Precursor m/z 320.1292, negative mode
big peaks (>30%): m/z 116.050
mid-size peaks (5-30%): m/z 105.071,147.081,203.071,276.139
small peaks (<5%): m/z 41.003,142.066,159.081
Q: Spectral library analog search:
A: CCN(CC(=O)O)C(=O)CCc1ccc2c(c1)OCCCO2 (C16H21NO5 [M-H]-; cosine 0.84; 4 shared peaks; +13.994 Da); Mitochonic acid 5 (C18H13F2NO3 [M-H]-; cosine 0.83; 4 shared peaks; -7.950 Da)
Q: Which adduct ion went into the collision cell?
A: [M-H]-
Q: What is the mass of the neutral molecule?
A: 321.1365
Q: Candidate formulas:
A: C20H19NO3 (-0.1 ppm), C10H17F2N7O3 (+1.2 ppm), C15H28ClNS2 (+4.1 ppm), C9H22ClF2N5O3 (-4.5 ppm); 21 CHNOPSFCl formulas within 5 ppm
Q: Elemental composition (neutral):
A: C20H19NO3
Q: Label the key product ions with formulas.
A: 276.139 C19H18NO-, 147.081 C10H11O-, 116.050 C8H6N-
Q: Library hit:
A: Auxinole
Q: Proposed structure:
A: Cc1ccc(C(=O)CC(C(=O)O)c2c[nH]c3ccccc23)c(C)c1
Q: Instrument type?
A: Orbitrap ID-X, MSn scans merged into one pseudo-MS2
Q: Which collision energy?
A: NCE 15/20/40/60 merged
